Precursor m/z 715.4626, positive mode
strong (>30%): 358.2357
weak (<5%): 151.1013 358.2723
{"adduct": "[2M+H]+", "formula": "C18H27N7O", "fragments": "358.2357 C18H28N7O+", "smiles": "Cc1nnc2n1CC(C(=O)Nc1cn(C)nc1C1CCCCC1)N(C)C2", "instrument": "Bruker timsTOF Pro 2", "collision_energy": "40 eV", "ccs": "266.5"}
